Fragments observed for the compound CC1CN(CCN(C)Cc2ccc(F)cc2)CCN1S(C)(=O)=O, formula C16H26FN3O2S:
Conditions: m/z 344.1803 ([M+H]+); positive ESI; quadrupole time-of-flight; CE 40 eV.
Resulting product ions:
{"ions": [[109.046, 100, "C7H6F+"], [205.101, 55], [166.103, 31, "C10H13FN+"], [126.116, 23, "C7H14N2+"], [111.092, 7, "C6H11N2+"], [125.108, 6, "C7H13N2+"], [97.089, 6, "C6H11N+"], [70.065, 4, "C4H8N+"], [207.098, 4], [84.081, 4, "C5H10N+"], [123.062, 3, "C8H8F+"], [82.065, 2, "C5H8N+"], [83.073, 2, "C5H9N+"], [85.089, 2, "C5H11N+"]]}
Collision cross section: 171.5
